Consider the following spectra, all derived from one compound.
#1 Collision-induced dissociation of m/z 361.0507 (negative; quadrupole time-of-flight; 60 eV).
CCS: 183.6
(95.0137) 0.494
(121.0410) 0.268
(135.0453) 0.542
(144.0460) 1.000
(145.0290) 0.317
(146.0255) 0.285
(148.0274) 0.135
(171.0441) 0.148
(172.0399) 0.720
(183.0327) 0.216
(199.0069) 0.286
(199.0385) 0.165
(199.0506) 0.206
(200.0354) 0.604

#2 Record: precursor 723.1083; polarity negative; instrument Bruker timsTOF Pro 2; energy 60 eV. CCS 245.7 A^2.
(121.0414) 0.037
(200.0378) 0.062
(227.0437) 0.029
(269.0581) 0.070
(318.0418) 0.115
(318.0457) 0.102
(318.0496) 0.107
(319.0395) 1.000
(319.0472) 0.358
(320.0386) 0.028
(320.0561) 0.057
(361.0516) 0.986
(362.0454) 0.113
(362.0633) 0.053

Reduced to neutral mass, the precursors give 362.0580 from 361.0507 as [M-H]-, 362.0578 from 723.1083 as [2M-H]-.
{"formula": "C16H14N2O6S", "fragments": "from the [M-H]- precursor, 199.0069 C8H7O4S-, 146.0255 C8H4NO2-, 135.0453 C8H7O2-, 121.0410 C6H5N2O-", "smiles": "O=C1COc2ccc(NS(=O)(=O)c3ccc4c(c3)OCCO4)cc2N1"}
